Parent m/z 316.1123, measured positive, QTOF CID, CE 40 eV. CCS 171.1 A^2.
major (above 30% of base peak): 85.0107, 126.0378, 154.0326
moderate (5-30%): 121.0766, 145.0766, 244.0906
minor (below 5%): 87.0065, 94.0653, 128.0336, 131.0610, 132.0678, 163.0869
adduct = [M+H]+
neutral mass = 315.1041
candidate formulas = C16H14F5N (+1.2 ppm), C16H17N3O2S (+2.8 ppm), C8H22ClN7S2 (-5.2 ppm), C13H18F5NS (-9.5 ppm); 49 CHNOPSFCl formulas within 10 ppm
formula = C16H17N3O2S
groups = amide; lactam; benzene ring; thiazole
smiles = Cc1nc(CC(=O)N2CCC(=O)Nc3ccccc32)c(C)s1
